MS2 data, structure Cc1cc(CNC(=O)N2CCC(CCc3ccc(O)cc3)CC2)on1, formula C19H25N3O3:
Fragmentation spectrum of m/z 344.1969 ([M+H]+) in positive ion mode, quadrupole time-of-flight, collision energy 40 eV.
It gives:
96.045 (62, C5H6NO+), 107.050 (999, C7H7O+), 121.065 (64, C8H9O+), 133.065 (317, C9H9O+), 147.081 (198, C10H11O+), 161.096 (89, C11H13O+), 187.111 (68, C13H15O+), 206.154 (250, C13H20NO+)
Ion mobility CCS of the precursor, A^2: 191.4
